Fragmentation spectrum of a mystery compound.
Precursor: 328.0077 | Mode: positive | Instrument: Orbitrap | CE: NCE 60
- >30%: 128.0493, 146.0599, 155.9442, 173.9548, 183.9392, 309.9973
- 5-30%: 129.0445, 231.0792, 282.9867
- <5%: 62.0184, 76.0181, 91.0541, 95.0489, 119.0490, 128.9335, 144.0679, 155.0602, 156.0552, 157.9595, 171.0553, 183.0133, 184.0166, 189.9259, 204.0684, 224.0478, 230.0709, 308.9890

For [M+H]+ the neutral molecule weighs 328.0077 - 1.0073 = 327.0004.
The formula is C15H10BrN3O (-0.9 ppm, RDBE 12).
Assign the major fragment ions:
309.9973 C15H9BrN3+, loss of water (H2O)
231.0792 C15H9N3+, loss of BrH2O
183.9392 C6H3BrNO+, loss of C9H8N2
155.9442 C5H3BrN+, loss of C10H8N2O
128.0493 C9H6N+, loss of C6H5BrN2O
Fragments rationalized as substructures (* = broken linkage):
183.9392 *C(=O)c1cncc(Br)c1
155.9442 *c1cncc(Br)c1
128.0493 *c1cccc2cccnc12
Structure: c1(NC(=O)c2cncc(Br)c2)cccc2cccnc12 (C15H10BrN3O).
Exact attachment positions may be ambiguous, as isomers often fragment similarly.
